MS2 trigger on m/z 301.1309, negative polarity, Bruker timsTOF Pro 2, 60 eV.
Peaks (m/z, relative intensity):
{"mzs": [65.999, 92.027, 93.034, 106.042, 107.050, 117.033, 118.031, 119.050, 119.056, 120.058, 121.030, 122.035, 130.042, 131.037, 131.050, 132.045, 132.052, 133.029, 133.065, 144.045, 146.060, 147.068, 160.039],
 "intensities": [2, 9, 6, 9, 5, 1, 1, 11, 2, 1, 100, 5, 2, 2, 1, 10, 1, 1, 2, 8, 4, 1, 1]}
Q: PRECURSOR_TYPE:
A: [M-H]-
Q: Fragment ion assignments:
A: 132.045 C8H6NO-; 121.030 C7H5O2-; 119.050 C8H7O-
Q: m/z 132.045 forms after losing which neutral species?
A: C7H11N3O2
Q: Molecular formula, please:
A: C15H18N4O3
Q: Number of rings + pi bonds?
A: 9
Q: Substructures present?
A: amide; phenol; benzene ring; morpholine
Q: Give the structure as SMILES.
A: CCn1nncc1C(=O)N1CCOC(c2cccc(O)c2)C1
